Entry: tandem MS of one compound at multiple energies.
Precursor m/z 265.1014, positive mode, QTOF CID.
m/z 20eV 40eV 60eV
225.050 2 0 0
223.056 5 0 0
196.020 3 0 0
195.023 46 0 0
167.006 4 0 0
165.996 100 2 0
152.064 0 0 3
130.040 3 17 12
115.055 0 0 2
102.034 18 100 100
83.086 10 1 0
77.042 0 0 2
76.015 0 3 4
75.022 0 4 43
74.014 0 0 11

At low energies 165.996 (C7H4NO2S+) dominates the spectrum; 102.034 (C7H4N+) does so at high energies.
1. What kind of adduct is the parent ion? [M+H-NH3]+
2. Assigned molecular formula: C13H19N3O2S
3. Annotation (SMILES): CCC(N)(CC)CNS(=O)(=O)c1cccc(C#N)c1
